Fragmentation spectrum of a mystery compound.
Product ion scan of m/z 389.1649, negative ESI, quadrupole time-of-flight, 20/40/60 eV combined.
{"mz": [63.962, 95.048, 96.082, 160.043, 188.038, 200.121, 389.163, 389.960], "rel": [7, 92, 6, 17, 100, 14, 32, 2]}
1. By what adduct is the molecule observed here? [M-H]-
2. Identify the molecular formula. C19H26N4O3S
3. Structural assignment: S1(=O)(=O)CCC(CNC(=O)Nc2nn(C(C)c3ccccc3)cc2C)CC1
